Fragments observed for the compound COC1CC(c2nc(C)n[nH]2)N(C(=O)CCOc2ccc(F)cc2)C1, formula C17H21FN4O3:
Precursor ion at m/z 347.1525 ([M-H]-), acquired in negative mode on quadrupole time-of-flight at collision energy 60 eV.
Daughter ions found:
111.025;100, 70.029;15, 120.056;6
CCS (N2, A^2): 193.0
